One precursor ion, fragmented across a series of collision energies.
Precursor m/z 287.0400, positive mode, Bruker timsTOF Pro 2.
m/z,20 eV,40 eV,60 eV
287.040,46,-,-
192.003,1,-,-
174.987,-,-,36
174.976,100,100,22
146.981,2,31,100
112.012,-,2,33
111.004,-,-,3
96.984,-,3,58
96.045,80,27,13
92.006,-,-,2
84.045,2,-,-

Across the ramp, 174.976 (C7H2ClF2O+) is the base peak at the low end and 146.981 (C6H2ClF2+) at the high end.
Ionized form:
[M+H]+
What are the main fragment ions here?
174.976 C7H2ClF2O+, 146.981 C6H2ClF2+, 112.012 C6H2F2+, 96.045 C5H6NO+
What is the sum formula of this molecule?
C12H9ClF2N2O2
SMILES:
Cc1cnc(CNC(=O)c2cc(F)c(F)cc2Cl)o1
